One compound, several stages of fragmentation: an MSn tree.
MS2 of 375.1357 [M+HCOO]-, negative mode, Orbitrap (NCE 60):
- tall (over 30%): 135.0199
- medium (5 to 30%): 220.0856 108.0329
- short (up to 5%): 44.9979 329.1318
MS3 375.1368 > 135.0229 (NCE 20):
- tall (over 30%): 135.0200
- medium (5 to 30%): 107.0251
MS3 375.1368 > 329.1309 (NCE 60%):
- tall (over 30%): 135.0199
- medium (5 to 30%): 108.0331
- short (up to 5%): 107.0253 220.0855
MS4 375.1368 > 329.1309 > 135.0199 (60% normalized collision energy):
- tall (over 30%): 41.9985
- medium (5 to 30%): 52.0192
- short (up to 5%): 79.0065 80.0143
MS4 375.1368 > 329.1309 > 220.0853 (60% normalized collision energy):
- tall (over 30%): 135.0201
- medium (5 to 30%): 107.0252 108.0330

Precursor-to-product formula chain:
C19H20FN2O5- -(CH2O2)-> C18H18FN2O3- -(C12H15FO)-> C6H3N2O2-
C19H20FN2O5- -(CH2O2)-> C18H18FN2O3- -(C7H6F)-> C11H12N2O3-
Formula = C18H19FN2O3
Smiles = c1cc(NC(=O)C2CCCOC2)cn(Cc2cccc(F)c2)c1=O
